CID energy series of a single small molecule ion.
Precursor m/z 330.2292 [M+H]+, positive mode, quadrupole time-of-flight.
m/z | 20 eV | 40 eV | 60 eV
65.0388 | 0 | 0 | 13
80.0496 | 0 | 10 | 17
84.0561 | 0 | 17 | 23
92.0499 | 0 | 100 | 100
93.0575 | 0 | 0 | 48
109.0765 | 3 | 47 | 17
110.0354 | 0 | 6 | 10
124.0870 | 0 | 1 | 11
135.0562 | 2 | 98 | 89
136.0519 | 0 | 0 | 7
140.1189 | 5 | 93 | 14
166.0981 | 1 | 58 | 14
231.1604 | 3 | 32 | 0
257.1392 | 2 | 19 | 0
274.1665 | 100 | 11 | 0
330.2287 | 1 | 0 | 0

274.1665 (C14H20N5O+) dominates at low energy and 92.0499 (C6H6N+) at high energy.
formula	C18H27N5O
smiles	CC(C)(C)c1cc(NC(=O)NCc2cccnc2)n(C(C)(C)C)n1
